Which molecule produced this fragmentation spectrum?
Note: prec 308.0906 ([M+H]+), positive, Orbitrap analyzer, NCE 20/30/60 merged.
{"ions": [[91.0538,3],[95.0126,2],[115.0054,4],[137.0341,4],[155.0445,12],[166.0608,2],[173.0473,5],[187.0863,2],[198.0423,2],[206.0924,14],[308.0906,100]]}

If [M+H]+ is correct, the neutral compound is 308.0906 - 1.0073 = 307.0833 Da.
Mass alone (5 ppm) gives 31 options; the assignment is C13H14ClN5O2, error -0.9 ppm, RDBE 9.
What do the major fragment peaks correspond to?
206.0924 C10H12N3O2+, loss of C3H3ClN2
137.0341 C6H5N2O2+, loss of C7H10ClN3
115.0054 C4H4ClN2+, loss of C9H11N3O2
Suggested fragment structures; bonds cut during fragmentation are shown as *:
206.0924 *CC1CN(C(=O)c2ccc(=O)n(C)n2)C1
137.0341 *C(=O)c1ccc(=O)n(C)n1
115.0054 *Cn1cc(Cl)cn1
In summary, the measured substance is Cn1nc(C(=O)N2CC(Cn3cc(Cl)cn3)C2)ccc1=O, of composition C13H14ClN5O2.
